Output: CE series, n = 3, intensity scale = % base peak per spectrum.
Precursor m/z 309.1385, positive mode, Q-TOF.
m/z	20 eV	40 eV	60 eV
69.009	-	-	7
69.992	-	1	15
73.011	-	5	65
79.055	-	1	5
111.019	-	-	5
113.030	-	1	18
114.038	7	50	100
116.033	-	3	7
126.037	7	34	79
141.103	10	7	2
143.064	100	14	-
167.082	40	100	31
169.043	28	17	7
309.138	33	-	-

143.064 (C6H11N2S+) is most intense at low collision energy but is overtaken by 114.038 (C5H8NS+) at high collision energy.
{"adduct": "[M+H]+", "fragments": "169.043 C7H9N2OS+, 167.082 C8H11N2O2+, 143.064 C6H11N2S+, 126.037 C6H8NS+, 114.038 C5H8NS+, 113.030 C5H7NS+", "formula": "C14H20N4O2S", "smiles": "Cc1cnc(CCNC(=O)Nc2cc(C(C)(C)C)on2)s1"}
